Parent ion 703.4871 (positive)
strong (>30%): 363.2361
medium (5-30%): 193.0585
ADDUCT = [2M+Na]+
NEUTRAL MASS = 340.2474
FORMULA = C17H32N4O3
FRAGMENTS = 363.2361 C17H32N4NaO3+, 193.0585 C7H10N2NaO3+
SMILES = CC(C)(C)CCN1CCN(C(=O)NCC(=O)N2CCOCC2)CC1
INSTRUMENT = Bruker timsTOF Pro 2
COLLISION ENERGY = 20/40/60 eV combined
CCS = 290.6
